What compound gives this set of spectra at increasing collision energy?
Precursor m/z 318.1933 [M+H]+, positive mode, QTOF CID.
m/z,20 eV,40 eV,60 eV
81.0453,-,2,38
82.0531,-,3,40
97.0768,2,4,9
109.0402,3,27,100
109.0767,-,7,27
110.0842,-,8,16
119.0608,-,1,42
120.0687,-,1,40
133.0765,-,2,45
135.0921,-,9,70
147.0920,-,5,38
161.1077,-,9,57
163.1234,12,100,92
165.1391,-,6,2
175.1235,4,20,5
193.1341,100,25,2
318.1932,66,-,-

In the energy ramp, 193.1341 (C11H17N2O+) starts as the base peak and 109.0402 (C5H5N2O+) ends as it.
1. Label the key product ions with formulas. 193.1341 C11H17N2O+; 175.1235 C11H15N2+; 163.1234 C10H15N2+; 161.1077 C10H13N2+; 147.0920 C9H11N2+; 135.0921 C8H11N2+; 133.0765 C8H9N2+; 120.0687 C7H8N2+
2. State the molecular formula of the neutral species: C16H23N5O2
3. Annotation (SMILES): CCn1ccnc1C(NC(=O)c1cnn(C)c1)C1CCOCC1
